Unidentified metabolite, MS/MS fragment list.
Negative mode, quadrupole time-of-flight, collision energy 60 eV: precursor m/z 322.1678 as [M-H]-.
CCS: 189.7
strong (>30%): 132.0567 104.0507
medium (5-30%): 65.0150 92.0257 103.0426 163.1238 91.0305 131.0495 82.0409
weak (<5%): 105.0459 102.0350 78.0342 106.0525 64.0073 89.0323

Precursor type [M-H]-; M(neutral) = 322.1678 + 1.0073 = 323.1751 Da.
Within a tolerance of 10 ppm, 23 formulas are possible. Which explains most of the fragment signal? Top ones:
C18H21N5O +1.4 ppm, 99%
C15H22FN5O2 -2.1 ppm, 99%
C16H26N3O2P -3.7 ppm, 99%
C17H26ClN3O -4.2 ppm, 99%
Result: C18H21N5O (+1.4 ppm, RDBE 11). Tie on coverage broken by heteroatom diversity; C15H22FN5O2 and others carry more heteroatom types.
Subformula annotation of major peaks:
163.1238 C10H15N2-, loss of C8H5N3O
132.0567 C7H6N3-, loss of C11H14N2O
104.0507 C7H6N-, loss of C11H14N4O
103.0426 C7H5N-, loss of C11H15N4O
91.0305 C5H3N2-, loss of C13H17N3O
Structural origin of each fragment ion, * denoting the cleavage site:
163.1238 *Nc1ccc(CCC(C)C)cn1
132.0567 *c1cn2nccc2nc1C
104.0507 *CCc1ccc(*)nc1
103.0426 *CCc1ccc(*)nc1
Here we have 5-methyl-N-[5-(3-methylbutyl)pyridin-2-yl]pyrazolo[1,5-a]pyrimidine-6-carboxamide, C18H21N5O, whose SMILES is Cc1nc2ccnn2cc1C(=O)Nc1ccc(CCC(C)C)cn1.
